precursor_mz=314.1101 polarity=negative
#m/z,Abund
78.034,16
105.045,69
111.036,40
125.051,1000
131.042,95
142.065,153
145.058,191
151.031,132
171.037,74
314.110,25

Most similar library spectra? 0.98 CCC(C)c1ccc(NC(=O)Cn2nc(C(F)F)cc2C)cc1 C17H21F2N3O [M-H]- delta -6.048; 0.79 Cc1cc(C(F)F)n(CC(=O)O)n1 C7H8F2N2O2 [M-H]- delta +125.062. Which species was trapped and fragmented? [M-H]-. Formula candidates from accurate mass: C20H14FN3 (+0.6 ppm), C17H15F2N3O (-3.0 ppm), C9H17ClF3N7 (-3.9 ppm), C12H21N5OS2 (-4.4 ppm); 21 CHNOPSFCl formulas within 5 ppm. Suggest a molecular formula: C17H15F2N3O. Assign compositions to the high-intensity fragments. 145.058 C6H7F2N2-, 142.065 C10H8N-, 131.042 C5H5F2N2-, 125.051 C6H6FN2-, 105.045 C6H5N2-. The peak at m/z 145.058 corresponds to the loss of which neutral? C11H7NO. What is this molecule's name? 2-[3-(difluoromethyl)-5-methyl-1H-pyrazol-1-yl]-N-(1-naphthyl)acetamide. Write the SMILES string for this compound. Cc1cc(C(F)F)nn1CC(=O)Nc1cccc2ccccc12. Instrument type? Orbitrap ID-X. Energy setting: 45% (normalized).
